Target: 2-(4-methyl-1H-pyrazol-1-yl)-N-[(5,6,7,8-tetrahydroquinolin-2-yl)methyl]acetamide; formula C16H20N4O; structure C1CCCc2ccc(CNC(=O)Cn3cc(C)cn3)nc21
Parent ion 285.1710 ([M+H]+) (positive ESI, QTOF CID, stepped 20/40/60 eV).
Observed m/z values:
strong (>30%): 146.0972 285.1718
medium (5-30%): 95.0611 105.0704 131.0736 144.0815 161.1082 163.1237 203.1187
weak (<5%): 91.0551 123.0561 130.0661
